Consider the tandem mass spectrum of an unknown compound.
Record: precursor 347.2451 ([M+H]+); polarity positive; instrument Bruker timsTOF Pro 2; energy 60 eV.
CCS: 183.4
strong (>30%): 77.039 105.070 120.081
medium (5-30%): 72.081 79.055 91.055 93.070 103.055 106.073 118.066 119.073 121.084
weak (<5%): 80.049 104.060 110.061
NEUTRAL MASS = 346.2369
PRECURSOR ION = C19H31N4O2+
FRAGMENTS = 120.081 C8H10N+; 105.070 C8H9+; 103.055 C8H7+; 93.070 C7H9+; 91.055 C7H7+; 79.055 C6H7+; 77.039 C6H5+; 72.081 C4H10N+
DIAGNOSTIC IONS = 91.055 = benzyl/tropylium, 77.039 = phenyl, 72.081 = valine immonium
FORMULA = C19H30N4O2
RDBE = 7
GROUPS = amide, primary amine, tertiary amine, benzene ring, piperidine
NAME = 1-[(3-{[(2S)-2-amino-3-methylbutanamido]methyl}phenyl)methyl]piperidine-3-carboxamide
SMILES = CC(C)C(N)C(=O)NCc1cccc(CN2CCCC(C(N)=O)C2)c1
